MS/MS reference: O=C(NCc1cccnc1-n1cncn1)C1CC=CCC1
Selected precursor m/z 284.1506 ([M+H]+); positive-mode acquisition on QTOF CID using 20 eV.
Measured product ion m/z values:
peak(79.054, 0.024)  peak(81.070, 0.307)  peak(109.065, 0.042)  peak(159.067, 0.236)  peak(176.094, 1.000)  peak(284.151, 0.337)
